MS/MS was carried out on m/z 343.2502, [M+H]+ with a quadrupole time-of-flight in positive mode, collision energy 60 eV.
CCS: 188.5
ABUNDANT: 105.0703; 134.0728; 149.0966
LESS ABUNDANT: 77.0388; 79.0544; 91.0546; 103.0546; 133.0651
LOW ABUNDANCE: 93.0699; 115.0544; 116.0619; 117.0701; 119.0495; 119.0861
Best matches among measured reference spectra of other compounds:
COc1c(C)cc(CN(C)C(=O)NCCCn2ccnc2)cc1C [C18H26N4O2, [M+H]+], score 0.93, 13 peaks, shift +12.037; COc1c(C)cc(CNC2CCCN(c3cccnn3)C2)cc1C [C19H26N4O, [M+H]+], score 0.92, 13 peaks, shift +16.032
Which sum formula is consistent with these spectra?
C20H30N4O
Can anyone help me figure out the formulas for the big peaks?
149.0966 C10H13O+, 134.0728 C7H8N3+, 133.0651 C9H9O+, 105.0703 C8H9+, 103.0546 C8H7+, 91.0546 C7H7+, 79.0544 C6H7+, 77.0388 C6H5+
Which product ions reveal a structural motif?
91.0546 = benzyl/tropylium; 77.0388 = phenyl
Identify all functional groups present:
methoxy; tertiary amine; benzene ring; piperidine
Annotated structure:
COc1c(C)cc(CN2CCCC(Cn3nc(C)nc3C)C2)cc1C
